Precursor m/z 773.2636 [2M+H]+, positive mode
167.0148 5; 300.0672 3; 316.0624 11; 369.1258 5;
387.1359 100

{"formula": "C20H19FN2O5", "rdbe": "12", "instrument": "Bruker timsTOF Pro 2", "collision_energy": "20/40/60 eV combined", "ccs": "266.9"}
